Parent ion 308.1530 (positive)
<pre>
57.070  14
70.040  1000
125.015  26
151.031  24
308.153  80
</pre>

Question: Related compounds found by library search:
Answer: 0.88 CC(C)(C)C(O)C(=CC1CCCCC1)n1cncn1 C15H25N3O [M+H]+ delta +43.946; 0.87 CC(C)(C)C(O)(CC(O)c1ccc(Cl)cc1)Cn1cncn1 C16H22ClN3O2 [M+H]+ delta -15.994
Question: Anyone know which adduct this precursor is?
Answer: [M+H]+
Question: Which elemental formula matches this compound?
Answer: C16H22ClN3O
Question: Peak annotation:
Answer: 70.040 C2H4N3+
Question: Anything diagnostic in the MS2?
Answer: 125.015 = chlorobenzyl
Question: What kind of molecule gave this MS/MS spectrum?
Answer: Benzene and substituted derivatives / Phenylbutylamines
Question: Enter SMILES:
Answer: c1cc(CCC(O)(Cn2cncn2)C(C)(C)C)ccc1Cl
Question: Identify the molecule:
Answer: Tebuconazole
Question: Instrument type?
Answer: Orbitrap ID-X
Question: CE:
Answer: NCE 30
